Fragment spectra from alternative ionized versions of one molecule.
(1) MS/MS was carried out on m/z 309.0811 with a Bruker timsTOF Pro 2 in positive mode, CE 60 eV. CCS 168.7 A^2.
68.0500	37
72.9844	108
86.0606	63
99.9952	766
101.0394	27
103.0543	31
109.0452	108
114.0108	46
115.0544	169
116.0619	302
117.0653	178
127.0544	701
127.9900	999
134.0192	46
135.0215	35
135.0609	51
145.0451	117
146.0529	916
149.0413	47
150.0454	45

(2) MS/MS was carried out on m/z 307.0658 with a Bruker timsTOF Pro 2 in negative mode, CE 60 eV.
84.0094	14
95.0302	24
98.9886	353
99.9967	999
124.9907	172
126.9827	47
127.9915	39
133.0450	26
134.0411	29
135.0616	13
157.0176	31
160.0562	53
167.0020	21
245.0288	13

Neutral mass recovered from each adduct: 308.0738 from 309.0811 as [M+H]+; 308.0731 from 307.0658 as [M-H]-.
What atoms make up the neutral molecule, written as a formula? C15H14ClFN2O2
Can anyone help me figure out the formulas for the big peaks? from the [M+H]+ precursor, 146.0529 C10H7F+, 127.9900 C5H3ClNO+, 127.0544 C10H7+, 116.0619 C9H8+, 99.9952 C4H3ClN+
Structure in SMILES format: C(=O)(c1cc(Cl)c[nH]1)N1CC(O)CC1c1ccc(F)cc1
